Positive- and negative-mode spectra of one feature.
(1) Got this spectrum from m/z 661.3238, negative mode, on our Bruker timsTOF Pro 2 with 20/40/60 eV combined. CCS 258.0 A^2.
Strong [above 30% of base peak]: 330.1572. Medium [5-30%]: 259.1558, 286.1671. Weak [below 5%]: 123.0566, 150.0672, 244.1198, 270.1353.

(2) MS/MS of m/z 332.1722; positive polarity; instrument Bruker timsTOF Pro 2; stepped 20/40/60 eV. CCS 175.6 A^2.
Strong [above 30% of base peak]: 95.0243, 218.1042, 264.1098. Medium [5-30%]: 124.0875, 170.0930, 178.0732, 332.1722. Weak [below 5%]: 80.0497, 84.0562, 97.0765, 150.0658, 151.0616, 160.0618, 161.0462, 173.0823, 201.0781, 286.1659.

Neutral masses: 331.1655 from 661.3238 as [2M-H]-; 331.1649 from 332.1722 as [M+H]+.
Chemical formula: C16H21N5O3
Fragmentation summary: from the [M+H]+ precursor, 264.1098 C11H14N5O3+; 218.1042 C10H12N5O+; 178.0732 C7H8N5O+; 124.0875 C6H10N3+; 95.0243 C4H3N2O+
Annotated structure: CC(C)(C(=O)O)n1cc(NC(=O)c2ccnn2C2CCCC2)cn1
